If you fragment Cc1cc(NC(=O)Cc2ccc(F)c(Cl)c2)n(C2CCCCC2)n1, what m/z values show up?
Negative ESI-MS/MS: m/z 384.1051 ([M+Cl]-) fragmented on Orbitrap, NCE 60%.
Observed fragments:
96.0563 14
143.0065 100
168.9858 21
